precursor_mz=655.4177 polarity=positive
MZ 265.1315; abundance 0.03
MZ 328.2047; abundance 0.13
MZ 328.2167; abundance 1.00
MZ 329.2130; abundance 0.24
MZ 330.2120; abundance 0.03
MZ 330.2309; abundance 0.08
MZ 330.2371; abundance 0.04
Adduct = [2M+H]+
Formula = C18H25N5O
Smiles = CCN1CCN(c2cccc(NC(=O)c3cnn(C)c3C)c2)CC1
Name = N-[3-(4-ethylpiperazin-1-yl)phenyl]-1,5-dimethyl-1H-pyrazole-4-carboxamide
Instrument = Bruker timsTOF Pro 2
Collision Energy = 20 eV
Ccs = 258.4
